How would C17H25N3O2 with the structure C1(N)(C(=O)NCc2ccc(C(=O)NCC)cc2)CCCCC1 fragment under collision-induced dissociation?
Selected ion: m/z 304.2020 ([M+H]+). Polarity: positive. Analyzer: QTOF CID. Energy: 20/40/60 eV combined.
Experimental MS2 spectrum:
- 30-100%: 98.097 [C6H12N+] 106.066 [C7H8N+] 162.092 [C10H12NO+]
- 0-5%: 77.039 [C6H5+] 79.055 [C6H7+] 81.070 [C6H9+] 304.202 [C17H26N3O2+]
